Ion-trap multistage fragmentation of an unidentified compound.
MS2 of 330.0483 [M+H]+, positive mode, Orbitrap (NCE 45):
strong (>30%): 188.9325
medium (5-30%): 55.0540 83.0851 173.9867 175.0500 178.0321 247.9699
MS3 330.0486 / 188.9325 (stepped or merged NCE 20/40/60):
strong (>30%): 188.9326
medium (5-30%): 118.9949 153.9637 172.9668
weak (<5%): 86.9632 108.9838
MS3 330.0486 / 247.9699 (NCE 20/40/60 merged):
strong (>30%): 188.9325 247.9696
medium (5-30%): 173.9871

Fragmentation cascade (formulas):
C15H18Cl2NOS+, minus C8H15NO gives C7H3Cl2S+
C15H18Cl2NOS+, minus C6H10 gives C9H8Cl2NOS+
Formula	C15H17Cl2NOS
Smiles	O=C1CSC(c2cccc(Cl)c2Cl)N1C1CCCCC1
Name	3-cyclohexyl-2-(2,3-dichlorophenyl)-1,3-thiazolidin-4-one
